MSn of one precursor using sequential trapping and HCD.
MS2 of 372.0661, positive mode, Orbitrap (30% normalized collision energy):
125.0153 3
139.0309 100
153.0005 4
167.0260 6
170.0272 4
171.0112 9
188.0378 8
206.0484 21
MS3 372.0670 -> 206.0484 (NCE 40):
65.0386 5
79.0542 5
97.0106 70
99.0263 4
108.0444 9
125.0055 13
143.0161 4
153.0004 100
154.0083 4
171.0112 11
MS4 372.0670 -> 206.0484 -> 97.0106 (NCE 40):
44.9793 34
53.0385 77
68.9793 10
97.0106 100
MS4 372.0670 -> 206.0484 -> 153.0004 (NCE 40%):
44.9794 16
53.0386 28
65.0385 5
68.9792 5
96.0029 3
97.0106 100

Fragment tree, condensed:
C16H19ClNO5S+ -(C9H7ClO)-> C7H12NO4S+ -(C2H7NO4)-> C5H5S+
C16H19ClNO5S+ -(C9H7ClO)-> C7H12NO4S+ -(H7NO2)-> C7H5O2S+
Adduct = [M+H]+
Formula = C16H18ClNO5S
Smiles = S1(=O)(=O)CCC(C(=O)O)C12CN(C(=O)CCc1ccccc1Cl)C2
Name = 2-[3-(2-chlorophenyl)propanoyl]-5,5-dioxo-5lambda6-thia-2-azaspiro[3.4]octane-8-carboxylic acid
